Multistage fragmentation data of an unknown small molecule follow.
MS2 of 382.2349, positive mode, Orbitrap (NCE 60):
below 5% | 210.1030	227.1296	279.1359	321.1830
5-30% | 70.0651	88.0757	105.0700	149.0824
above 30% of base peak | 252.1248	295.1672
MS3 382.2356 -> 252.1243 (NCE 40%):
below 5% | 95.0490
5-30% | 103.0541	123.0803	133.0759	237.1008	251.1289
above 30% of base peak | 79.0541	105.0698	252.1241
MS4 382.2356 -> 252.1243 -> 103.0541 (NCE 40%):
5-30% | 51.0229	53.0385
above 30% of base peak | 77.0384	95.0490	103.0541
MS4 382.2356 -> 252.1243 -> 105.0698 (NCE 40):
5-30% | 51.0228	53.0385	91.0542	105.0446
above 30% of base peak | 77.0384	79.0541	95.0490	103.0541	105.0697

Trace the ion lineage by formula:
C20H28N7O+ -(C6H14N2O)-> C14H14N5+ -(C6H7N5)-> C8H7+
C20H28N7O+ -(C6H14N2O)-> C14H14N5+ -(C6H5N5)-> C8H9+
Ion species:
[M+H]+
Give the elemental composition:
C20H27N7O
Enter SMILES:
Cc1ccc(Nc2nc(N3CCN(CCO)CC3)nc3c2cnn3C)cc1C
